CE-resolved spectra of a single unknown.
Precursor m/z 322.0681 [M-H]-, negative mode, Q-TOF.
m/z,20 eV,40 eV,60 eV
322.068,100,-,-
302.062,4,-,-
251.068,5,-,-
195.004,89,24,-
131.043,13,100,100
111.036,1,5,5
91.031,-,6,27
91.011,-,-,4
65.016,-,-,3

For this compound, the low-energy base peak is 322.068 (C11H14F2N3O4S-) and the high-energy base peak is 131.043 (C5H5F2N2-).
Fragments	195.004 C5H5F2N2O2S-; 131.043 C5H5F2N2-
Formula	C11H15F2N3O4S
Smiles	O=C(O)C1CCCCN1S(=O)(=O)c1cnn(CC(F)F)c1
